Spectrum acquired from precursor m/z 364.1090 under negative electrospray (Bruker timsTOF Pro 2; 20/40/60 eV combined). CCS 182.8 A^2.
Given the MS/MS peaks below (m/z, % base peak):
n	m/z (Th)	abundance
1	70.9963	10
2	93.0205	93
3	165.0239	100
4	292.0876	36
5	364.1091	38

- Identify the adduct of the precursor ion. [M-H]-
- Neutral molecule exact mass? 365.1158
- Molecular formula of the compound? C15H19N5O4S
- MS2 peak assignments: 292.0876 C12H14N5O2S-; 165.0239 C6H5N4S-
- Putative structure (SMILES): Cc1nc(-c2nnc[nH]2)sc1C(=O)N(CCC(=O)O)CC1CCCO1
